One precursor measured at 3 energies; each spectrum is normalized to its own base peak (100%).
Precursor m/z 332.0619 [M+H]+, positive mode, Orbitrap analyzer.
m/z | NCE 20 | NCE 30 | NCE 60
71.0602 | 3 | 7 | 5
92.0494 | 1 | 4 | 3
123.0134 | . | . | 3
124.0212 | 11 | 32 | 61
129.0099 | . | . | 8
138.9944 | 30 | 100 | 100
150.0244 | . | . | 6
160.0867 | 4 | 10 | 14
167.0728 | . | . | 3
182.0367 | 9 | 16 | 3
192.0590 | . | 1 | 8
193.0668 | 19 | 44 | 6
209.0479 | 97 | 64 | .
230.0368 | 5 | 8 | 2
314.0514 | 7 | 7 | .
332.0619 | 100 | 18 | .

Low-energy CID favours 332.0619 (C16H15ClN3OS+), whereas high-energy CID favours 138.9944 (C7H4ClO+).
Q: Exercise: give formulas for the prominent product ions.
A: 209.0479 C10H10ClN2O+; 193.0668 C9H11N3S+; 182.0367 C9H9ClNO+; 138.9944 C7H4ClO+; 124.0212 C6H6NS+
Q: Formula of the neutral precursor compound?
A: C16H14ClN3OS
Q: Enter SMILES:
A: O=C(c1cccc(Cl)c1)N1CCN=C1SCc1cccnc1
